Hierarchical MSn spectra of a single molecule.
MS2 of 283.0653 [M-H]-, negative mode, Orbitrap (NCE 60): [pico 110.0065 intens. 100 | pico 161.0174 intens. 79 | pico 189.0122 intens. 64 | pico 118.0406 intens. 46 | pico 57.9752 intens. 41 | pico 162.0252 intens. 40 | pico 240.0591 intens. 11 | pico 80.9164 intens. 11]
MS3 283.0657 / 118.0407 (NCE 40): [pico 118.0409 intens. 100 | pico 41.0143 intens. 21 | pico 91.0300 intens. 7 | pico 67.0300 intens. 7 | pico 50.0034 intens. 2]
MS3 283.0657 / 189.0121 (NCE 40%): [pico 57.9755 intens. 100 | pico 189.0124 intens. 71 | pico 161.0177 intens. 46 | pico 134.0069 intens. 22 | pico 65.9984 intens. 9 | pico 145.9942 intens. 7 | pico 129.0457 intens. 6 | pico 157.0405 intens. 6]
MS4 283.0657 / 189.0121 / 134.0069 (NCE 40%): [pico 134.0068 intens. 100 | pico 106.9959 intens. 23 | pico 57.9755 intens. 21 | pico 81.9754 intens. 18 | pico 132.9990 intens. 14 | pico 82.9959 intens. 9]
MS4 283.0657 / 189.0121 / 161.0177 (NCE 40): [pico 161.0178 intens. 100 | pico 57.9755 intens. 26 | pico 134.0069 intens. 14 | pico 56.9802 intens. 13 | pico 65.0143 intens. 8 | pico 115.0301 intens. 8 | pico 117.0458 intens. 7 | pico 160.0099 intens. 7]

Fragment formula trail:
C14H11N4OS-, minus C5H6N2 gives C9H5N2OS-, minus C2HNO gives C7H4NS-
C14H11N4OS-, minus C5H6N2 gives C9H5N2OS-, minus CO gives C8H5N2S-
formula	C14H12N4OS
smiles	Cc1ccc2[nH]c(N)nc(=O)c2c1Sc1ccncc1
name	Nolatrexed
